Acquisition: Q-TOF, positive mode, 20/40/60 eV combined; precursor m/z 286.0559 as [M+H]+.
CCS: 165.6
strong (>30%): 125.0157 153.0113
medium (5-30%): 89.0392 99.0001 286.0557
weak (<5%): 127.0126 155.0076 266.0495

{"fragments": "153.0113 C8H6ClO+, 125.0157 C7H6Cl+", "formula": "C12H10ClF2N3O", "smiles": "Cc1ccc(C(=O)Nc2cnn(C(F)F)c2)cc1Cl"}
